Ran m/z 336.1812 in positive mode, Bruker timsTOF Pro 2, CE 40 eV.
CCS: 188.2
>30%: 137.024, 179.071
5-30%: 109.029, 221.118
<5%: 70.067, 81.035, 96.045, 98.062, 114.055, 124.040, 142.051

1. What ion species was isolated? [M+H]+
2. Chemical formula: C18H25NO5
3. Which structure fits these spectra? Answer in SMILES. CCCOc1ccc(C(=O)N2CCC(C(=O)O)C2)cc1OCCC
